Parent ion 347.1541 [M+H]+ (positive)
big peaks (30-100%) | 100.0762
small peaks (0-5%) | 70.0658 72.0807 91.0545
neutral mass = 346.1463
formula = C17H22N4O2S
fragments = 100.0762 C5H10NO+; 70.0658 C4H8N+
diagnostic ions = 100.0762 = methylene-morpholinium
smiles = CCC(c1ccccc1)c1nnc(NC(=O)CN2CCOCC2)s1
name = 2-(morpholin-4-yl)-N-[5-(1-phenylpropyl)-1,3,4-thiadiazol-2-yl]acetamide
instrument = Bruker timsTOF Pro 2
collision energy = 60 eV
ccs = 188.1
